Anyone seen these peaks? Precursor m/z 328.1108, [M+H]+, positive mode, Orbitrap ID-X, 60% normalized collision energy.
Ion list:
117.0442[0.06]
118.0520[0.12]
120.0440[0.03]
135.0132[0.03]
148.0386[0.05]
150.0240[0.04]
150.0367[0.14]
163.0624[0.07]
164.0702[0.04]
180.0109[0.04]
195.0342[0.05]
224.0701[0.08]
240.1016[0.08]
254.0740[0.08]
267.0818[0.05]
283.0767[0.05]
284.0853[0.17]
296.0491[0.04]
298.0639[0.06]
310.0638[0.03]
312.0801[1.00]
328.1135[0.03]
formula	C17H17N3O2S
groups	methoxy, thioether, benzene ring
smiles	COc1ccc(-c2nnc(SC)n2-c2ccccc2)cc1OC
